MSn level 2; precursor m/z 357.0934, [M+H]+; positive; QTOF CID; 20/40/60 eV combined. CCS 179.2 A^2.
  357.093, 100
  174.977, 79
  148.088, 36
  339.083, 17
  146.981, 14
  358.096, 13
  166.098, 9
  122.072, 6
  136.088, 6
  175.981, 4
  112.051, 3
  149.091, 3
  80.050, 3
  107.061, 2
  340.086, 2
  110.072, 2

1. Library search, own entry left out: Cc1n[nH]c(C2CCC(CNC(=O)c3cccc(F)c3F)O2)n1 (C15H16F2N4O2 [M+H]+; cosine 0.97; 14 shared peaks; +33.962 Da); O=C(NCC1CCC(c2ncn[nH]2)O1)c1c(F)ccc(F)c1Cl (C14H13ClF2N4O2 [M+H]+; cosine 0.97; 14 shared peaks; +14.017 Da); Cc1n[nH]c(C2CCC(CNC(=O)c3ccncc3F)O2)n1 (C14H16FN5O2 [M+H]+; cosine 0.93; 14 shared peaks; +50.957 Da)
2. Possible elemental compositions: C13H14F2N6O2S (-1.6 ppm), C15H15ClF2N4O2 (+2.7 ppm), C11H20ClF3O7 (+3.3 ppm), C18H14ClFN4O (+5.9 ppm); 125 CHNOPSFCl formulas within 10 ppm
3. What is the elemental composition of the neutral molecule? C15H15ClF2N4O2
4. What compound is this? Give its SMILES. Cc1n[nH]c(C2CCC(CNC(=O)c3ccc(F)c(Cl)c3F)O2)n1
